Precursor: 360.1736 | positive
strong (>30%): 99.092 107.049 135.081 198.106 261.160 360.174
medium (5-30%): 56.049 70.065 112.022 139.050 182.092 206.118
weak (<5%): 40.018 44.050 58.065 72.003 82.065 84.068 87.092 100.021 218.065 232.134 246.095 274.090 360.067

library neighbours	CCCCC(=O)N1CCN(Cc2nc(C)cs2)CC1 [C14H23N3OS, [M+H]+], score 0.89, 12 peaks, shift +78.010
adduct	[M+H]+
formula	C19H25N3O2S
fragments	261.160 C15H21N2O2+; 198.106 C9H16N3S+; 99.092 C5H11N2+
diagnostic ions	107.049 = hydroxybenzyl
smiles	CCOc1ccc(CC(=O)N2CCN(Cc3nc(C)cs3)CC2)cc1
instrument	Orbitrap ID-X
collision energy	stepped or merged NCE 20/30/60
